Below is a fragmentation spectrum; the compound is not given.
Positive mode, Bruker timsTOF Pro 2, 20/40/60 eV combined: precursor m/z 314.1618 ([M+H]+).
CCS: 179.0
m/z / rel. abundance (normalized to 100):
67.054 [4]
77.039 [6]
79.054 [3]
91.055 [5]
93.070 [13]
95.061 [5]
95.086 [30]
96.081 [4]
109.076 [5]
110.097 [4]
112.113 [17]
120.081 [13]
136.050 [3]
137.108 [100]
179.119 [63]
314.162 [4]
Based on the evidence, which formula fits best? C16H19N5O2
What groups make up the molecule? amide, nitrile
Molecular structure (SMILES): Cc1nc(C2(NC(=O)c3cc(C#N)c[nH]3)CCCCCC2)no1
